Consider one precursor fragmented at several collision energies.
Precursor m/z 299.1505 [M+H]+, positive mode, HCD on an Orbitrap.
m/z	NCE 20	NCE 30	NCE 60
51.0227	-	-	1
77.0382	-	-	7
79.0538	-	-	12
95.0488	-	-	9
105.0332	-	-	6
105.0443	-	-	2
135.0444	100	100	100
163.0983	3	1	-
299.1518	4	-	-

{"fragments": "135.0444 C8H7O2+, 79.0538 C6H7+", "formula": "C16H18N4O2", "class": "Piperazines", "name": "piribedil", "smiles": "c1cnc(N2CCN(Cc3ccc4c(c3)OCO4)CC2)nc1"}
